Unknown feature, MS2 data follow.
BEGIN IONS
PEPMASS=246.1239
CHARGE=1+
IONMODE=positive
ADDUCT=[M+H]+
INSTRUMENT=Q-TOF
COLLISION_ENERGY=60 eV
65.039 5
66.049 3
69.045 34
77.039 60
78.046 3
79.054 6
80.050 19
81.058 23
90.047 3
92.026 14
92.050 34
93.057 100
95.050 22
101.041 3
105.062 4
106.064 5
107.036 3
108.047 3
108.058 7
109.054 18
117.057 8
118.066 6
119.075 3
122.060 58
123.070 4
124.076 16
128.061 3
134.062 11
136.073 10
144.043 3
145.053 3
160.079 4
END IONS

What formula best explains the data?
C13H15N3O2
Annotated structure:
COc1ccc(NC(=O)CCn2cccn2)cc1
